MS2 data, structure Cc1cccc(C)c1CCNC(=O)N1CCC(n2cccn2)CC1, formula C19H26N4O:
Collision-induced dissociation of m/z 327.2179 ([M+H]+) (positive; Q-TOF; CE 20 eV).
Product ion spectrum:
strong (>30%): 327.2184 [C19H27N4O+] 178.0982 [C9H12N3O+]
medium (5-30%): 259.1809 [C16H23N2O+] 152.1190 [C8H14N3+] 133.1018 [C10H13+] 84.0807 [C5H10N+]
CCS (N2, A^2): 171.3
